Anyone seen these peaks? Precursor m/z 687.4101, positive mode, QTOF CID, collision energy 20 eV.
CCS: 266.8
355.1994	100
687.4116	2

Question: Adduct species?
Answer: [2M+Na]+
Question: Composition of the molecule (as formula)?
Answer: C19H28N2O3
Question: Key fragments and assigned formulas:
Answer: 355.1994 C19H28N2NaO3+
